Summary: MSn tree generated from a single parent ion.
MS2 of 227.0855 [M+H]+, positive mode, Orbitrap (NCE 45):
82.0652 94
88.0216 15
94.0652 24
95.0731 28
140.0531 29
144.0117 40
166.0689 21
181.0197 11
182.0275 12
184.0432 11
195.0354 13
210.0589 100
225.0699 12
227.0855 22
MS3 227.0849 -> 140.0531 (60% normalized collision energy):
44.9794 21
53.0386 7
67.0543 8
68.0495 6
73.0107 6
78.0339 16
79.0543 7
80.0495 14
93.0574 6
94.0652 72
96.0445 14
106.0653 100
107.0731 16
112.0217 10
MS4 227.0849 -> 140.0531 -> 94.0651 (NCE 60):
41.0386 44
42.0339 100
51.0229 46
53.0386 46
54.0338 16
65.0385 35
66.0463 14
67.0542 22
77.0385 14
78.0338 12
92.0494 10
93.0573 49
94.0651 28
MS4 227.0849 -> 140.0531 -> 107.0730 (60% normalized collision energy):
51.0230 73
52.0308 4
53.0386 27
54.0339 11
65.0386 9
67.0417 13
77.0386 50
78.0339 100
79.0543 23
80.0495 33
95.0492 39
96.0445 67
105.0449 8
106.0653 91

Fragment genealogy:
C10H15N2O2S+ -(C3H5NO2)-> C7H10NS+ -(CH2S)-> C6H8N+
C10H15N2O2S+ -(C3H5NO2)-> C7H10NS+ -(HS)-> C7H9N+
1. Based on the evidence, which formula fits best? C10H14N2O2S
2. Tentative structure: Cc1nc(C2CCNCC2)sc1C(=O)O
